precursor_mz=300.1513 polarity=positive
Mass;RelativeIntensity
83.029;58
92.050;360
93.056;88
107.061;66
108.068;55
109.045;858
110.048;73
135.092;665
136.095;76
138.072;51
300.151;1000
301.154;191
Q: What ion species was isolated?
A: [M+H]+
Q: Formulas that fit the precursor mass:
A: C17H18FN3O (+2.1 ppm), C16H23ClFNO (-4.0 ppm), C13H24ClF2NO2 (-7.8 ppm); 25 CHNOPSFCl formulas within 10 ppm
Q: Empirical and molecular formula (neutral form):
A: C17H18FN3O
Q: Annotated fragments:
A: 135.092 C8H11N2+; 109.045 C7H6F+; 92.050 C6H6N+
Q: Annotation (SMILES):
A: O=C1C(NCc2ccccn2)CCN1Cc1ccc(F)cc1
Q: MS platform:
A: Bruker timsTOF Pro 2
Q: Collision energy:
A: 20/40/60 eV combined
Q: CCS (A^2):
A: 169.7
